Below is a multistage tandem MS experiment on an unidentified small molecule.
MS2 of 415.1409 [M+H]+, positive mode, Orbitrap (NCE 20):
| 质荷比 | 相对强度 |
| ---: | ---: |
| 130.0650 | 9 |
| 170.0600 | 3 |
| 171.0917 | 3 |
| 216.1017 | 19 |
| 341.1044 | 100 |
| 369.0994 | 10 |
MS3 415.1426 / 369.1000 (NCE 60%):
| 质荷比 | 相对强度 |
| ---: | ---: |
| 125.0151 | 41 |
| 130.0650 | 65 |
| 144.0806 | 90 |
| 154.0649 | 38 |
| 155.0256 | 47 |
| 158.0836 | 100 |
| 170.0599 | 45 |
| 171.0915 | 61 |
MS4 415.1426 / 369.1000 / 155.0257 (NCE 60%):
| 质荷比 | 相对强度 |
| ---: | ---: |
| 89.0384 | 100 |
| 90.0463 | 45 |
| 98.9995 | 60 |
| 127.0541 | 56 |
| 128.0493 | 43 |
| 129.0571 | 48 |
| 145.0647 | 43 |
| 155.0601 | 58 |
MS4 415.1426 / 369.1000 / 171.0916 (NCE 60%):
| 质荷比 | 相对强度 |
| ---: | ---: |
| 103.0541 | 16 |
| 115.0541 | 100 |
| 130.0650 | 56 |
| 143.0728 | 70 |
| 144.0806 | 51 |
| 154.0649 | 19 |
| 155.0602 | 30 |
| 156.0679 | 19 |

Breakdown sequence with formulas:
C22H24ClN2O4+, minus C2H6O gives C20H18ClN2O3+, minus C12H10N2O2 gives C8H8ClO+
C22H24ClN2O4+, minus C2H6O gives C20H18ClN2O3+, minus C9H7ClO3 gives C11H11N2+
formula: C22H23ClN2O4
smiles: C(Oc1ccc(Cl)c(C)c1)C(=O)NC(Cc1c[nH]c2ccccc12)C(=O)OCC
